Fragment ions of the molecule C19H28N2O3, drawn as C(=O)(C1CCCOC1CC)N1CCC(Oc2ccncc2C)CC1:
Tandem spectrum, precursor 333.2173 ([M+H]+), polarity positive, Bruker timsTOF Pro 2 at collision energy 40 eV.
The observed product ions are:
m/z,intensidade
206.155,3
113.097,17
110.061,100
84.082,35
71.050,3
CCS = 193.3
